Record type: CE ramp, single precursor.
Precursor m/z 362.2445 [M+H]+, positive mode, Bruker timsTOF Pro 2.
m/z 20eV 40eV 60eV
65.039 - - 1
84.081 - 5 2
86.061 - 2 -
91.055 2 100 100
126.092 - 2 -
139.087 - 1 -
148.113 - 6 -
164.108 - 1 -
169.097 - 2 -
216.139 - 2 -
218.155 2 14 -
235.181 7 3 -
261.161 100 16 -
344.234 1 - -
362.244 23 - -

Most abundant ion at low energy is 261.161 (C15H21N2O2+); at high energy it is 91.055 (C7H7+).
FRAGMENTS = 261.161 C15H21N2O2+, 218.155 C14H20NO+, 91.055 C7H7+
FORMULA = C20H31N3O3
SMILES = CCC(NC(=O)NCC1(O)CCC1)C1CN(Cc2ccccc2)CCO1
